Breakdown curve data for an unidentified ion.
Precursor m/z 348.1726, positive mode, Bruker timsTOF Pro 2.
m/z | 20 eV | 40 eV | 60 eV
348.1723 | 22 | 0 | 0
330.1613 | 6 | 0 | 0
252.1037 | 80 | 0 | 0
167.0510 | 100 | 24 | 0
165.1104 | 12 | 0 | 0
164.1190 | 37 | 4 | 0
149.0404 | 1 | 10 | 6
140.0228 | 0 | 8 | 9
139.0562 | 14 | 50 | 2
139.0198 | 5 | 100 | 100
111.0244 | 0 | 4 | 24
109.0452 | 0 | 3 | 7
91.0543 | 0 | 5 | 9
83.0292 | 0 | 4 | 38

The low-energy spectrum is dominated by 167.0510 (C9H8FO2+), the high-energy spectrum by 139.0198 (C7H4FO2+).
Which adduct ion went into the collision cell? [M+H]+. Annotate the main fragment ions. 252.1037 C13H15FNO3+, 167.0510 C9H8FO2+, 139.0562 C8H8FO+, 139.0198 C7H4FO2+, 111.0244 C6H4FO+, 83.0292 C5H4F+. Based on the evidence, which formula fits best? C18H22FN3O3. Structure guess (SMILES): CCOc1c(F)cccc1C(=O)NC1CCOC1c1cnn(C)c1C.
